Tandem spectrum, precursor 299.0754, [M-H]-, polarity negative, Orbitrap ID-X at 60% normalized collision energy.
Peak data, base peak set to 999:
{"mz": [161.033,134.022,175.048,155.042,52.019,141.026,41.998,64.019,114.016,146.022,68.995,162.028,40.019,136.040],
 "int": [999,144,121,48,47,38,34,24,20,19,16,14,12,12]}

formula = C12H11F3N4O2
smiles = CN(CCC#N)C(=O)C(=O)Nc1cc(C(F)(F)F)ccn1
